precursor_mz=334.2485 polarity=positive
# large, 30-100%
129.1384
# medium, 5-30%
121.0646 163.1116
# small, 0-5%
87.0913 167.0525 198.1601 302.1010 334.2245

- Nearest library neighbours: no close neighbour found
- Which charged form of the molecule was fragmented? [M+H]+
- Formulas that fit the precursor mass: C19H31N3O2 (-1.2 ppm), C14H32ClN7 (+1.4 ppm), C12H31N9S (-3.3 ppm); 5 CHNOPSFCl formulas within 5 ppm
- What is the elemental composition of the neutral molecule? C19H31N3O2
- If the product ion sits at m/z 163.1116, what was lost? C8H17N3O
- Structure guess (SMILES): CC(C)Oc1ccc(C(C)NC(=O)N2CCN(C(C)C)CC2)cc1
- MS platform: Orbitrap ID-X
- Which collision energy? NCE 20
